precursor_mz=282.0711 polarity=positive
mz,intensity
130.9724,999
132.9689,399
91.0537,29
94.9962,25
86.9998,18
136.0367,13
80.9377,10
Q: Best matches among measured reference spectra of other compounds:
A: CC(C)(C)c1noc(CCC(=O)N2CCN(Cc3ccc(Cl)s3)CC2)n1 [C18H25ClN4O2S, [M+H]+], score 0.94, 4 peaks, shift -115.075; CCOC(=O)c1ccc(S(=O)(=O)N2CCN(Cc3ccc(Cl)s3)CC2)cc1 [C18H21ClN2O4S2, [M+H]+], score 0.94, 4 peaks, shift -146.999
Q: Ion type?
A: [M+H-NH3]+
Q: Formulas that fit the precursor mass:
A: C14H19ClN2OS (-1.0 ppm), C7H10F4N8O (-3.3 ppm), C13H16FN2O3P (+7.1 ppm), C9H17Cl2FN6 (+9.4 ppm); 44 CHNOPSFCl formulas within 10 ppm
Q: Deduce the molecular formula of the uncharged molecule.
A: C14H19ClN2OS
Q: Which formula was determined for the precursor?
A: C14H17ClNOS+
Q: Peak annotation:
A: 130.9724 C5H4ClS+
Q: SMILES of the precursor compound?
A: C=CCN(Cc1ccc(Cl)s1)C(=O)CC1(N)CCC1
Q: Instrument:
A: Bruker timsTOF Pro 2
Q: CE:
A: 40 eV
Q: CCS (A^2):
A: 161.6
